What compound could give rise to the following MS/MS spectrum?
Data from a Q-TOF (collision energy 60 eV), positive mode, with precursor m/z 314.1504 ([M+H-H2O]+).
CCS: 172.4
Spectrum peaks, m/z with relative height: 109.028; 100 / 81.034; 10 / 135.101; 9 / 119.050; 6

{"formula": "C17H21N3O4", "smiles": "c1(C2CC2)noc(CC2(O)CCCN(C(=O)c3coc(C)c3)C2)n1"}
